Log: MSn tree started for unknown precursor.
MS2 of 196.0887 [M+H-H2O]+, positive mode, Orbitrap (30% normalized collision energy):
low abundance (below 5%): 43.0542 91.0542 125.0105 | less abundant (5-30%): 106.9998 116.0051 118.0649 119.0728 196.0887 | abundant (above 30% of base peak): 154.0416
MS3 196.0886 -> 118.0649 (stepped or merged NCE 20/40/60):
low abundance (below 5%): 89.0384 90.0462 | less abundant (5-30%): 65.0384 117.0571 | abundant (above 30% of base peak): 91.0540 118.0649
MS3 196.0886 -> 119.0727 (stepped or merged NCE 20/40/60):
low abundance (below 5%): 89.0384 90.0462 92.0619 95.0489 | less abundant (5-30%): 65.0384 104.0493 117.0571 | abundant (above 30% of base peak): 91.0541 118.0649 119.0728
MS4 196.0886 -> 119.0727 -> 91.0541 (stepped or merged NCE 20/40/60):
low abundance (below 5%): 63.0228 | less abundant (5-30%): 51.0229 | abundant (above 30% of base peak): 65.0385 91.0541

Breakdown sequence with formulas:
C11H15ClN+ -(C3H7Cl)-> C8H8N+
C11H15ClN+ -(C3H6Cl)-> C8H9N+ -(CH2N)-> C7H7+
formula	C11H16ClNO
name	Clorprenaline
smiles	c1ccc(C(O)CNC(C)C)c(Cl)c1
